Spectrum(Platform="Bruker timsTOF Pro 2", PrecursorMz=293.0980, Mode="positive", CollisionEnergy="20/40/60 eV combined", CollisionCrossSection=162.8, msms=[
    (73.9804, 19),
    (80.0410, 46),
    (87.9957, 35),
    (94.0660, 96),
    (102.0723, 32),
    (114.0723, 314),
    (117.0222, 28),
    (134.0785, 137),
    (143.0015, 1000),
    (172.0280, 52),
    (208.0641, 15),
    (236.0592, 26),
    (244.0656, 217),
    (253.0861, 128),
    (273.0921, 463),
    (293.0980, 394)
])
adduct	[M+H]+
formula	C11H15ClF2N4O
smiles	Cn1ncc(Cl)c1C(=O)NCC1CCNCC1(F)F
name	4-chloro-N-[(3,3-difluoropiperidin-4-yl)methyl]-1-methyl-1H-pyrazole-5-carboxamide
